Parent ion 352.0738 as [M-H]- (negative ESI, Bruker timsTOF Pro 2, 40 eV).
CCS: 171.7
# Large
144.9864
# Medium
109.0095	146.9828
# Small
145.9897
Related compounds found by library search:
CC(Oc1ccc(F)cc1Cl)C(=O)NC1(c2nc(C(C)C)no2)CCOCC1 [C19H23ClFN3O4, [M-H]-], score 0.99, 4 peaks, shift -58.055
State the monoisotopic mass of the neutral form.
353.0806
Formula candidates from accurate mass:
C15H16ClF4NO2 (+1.4 ppm), C12H18Cl2FN5O2 (-3.1 ppm), C14H21Cl2NO5 (+4.0 ppm), C12H23Cl2F2NO2S (+4.6 ppm), C12H20ClF4NO2S (-8.1 ppm); 109 CHNOPSFCl formulas within 10 ppm
Anyone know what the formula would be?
C15H16ClF4NO2
Assigned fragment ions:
144.9864 C6H3ClFO-; 109.0095 C6H2FO-
SMILES:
O=C(COc1ccc(F)cc1Cl)NC1CCCCC1C(F)(F)F
